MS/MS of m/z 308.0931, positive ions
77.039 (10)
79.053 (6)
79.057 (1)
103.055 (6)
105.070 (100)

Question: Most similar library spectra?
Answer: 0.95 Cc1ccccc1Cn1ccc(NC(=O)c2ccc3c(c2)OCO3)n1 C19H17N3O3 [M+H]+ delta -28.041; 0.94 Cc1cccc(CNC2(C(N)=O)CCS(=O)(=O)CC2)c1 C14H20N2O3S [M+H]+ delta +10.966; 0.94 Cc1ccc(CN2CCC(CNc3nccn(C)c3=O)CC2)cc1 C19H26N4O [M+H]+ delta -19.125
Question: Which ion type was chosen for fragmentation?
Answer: [M+Na]+
Question: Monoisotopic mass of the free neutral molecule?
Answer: 285.1035
Question: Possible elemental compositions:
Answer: C13H19NO4S (+1.4 ppm), C11H21F2NOS2 (+2.2 ppm), C15H21Cl2N (-4.3 ppm), C8H20ClN5O2S (+4.4 ppm), C17H11N5 (+8.5 ppm); 28 CHNOPSFCl formulas within 10 ppm
Question: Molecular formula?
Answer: C13H19NO4S
Question: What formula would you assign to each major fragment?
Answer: 105.070 C8H9+; 103.055 C8H7+; 77.039 C6H5+
Question: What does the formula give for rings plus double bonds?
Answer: 5
Question: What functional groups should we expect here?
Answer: carboxylic acid; sulfonamide; benzene ring
Question: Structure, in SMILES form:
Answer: CCCN(CC(=O)O)S(=O)(=O)Cc1ccc(C)cc1
Question: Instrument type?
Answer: Bruker timsTOF Pro 2
Question: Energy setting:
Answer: 40 eV
Question: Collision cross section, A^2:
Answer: 171.3
